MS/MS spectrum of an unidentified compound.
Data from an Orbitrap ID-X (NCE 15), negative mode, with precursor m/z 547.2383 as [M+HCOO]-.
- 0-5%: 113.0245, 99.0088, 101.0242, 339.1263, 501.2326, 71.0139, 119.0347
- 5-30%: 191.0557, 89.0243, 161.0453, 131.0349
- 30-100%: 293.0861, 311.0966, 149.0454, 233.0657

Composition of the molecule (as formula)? C24H38O11
What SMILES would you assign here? C(C)(C=CC1C(C)=CC(=O)CC1(C)C)OC1OC(CO)C(O)C(O)C1OC1OCC(O)(CO)C1O
What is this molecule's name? Salvionoside B
